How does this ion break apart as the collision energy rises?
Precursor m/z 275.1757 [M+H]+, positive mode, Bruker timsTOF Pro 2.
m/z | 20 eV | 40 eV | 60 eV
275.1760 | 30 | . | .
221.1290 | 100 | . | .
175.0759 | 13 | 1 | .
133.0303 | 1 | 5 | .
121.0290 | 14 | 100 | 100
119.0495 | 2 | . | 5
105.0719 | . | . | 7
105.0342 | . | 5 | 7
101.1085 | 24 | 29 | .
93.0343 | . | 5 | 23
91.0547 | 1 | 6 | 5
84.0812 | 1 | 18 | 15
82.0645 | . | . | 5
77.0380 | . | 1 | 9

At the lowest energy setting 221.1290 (C12H17N2O2+) is the base peak; at the highest, 121.0290 (C7H5O2+) is.
What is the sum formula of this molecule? C16H22N2O2. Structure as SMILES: NCC1CCN(C(=O)c2ccccc2OCC2CC2)C1. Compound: 1-{1-[2-(cyclopropylmethoxy)benzoyl]pyrrolidin-3-yl}methanamine.
